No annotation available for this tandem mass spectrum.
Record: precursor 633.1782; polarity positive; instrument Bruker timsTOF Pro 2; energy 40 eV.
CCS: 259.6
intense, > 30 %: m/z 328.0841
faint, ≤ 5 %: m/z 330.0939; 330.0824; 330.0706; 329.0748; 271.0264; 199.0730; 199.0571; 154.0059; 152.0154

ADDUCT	[2M+Na]+
NEUTRAL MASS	305.0946
FORMULA	C13H15N5O2S
SMILES	C1CC1NC(=O)CSc1nncn1-c1ccc(OC)nc1
